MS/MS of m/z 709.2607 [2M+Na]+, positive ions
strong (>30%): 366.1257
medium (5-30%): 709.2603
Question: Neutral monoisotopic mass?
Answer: 343.1354
Question: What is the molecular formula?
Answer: C18H21N3O2S
Question: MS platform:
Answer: Bruker timsTOF Pro 2
Question: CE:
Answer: 20 eV
Question: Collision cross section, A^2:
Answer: 250.5
